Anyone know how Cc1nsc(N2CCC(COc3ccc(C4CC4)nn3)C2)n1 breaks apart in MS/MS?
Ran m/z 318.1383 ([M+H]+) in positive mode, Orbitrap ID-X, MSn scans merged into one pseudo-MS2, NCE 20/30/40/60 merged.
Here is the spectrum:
# m/z	Rel. Int.	label
42.0338	3	C2H4N+
44.9793	3
55.0290	7
55.0542	11	C4H7+
59.9902	16
74.0058	4
80.0494	3	C5H6N+
82.0650	6	C5H8N+
85.0105	2
87.0010	11	C2H3N2S+
87.0262	4
108.0681	4	C6H8N2+
109.0759	5	C6H9N2+
114.0371	22
128.0276	32	C4H6N3S+
137.0709	5	C7H9N2O+
141.0480	10	C6H9N2S+
154.0432	3	C6H8N3S+
182.0746	100	C8H12N3S+
318.1381	53	C15H20N5OS+
